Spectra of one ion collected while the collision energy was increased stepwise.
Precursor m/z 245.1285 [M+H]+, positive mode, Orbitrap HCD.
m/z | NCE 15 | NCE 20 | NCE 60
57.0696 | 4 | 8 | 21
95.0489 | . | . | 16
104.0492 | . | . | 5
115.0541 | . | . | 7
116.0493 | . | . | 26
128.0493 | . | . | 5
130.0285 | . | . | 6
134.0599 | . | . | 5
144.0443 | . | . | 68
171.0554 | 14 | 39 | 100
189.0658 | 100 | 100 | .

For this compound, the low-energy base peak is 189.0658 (C10H9N2O2+) and the high-energy base peak is 171.0554 (C10H7N2O+).
FRAGMENTS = 189.0658 C10H9N2O2+; 171.0554 C10H7N2O+; 57.0696 C4H9+
FORMULA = C14H16N2O2
SMILES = CC(C)(C)n1ncc(C(=O)O)c1-c1ccccc1
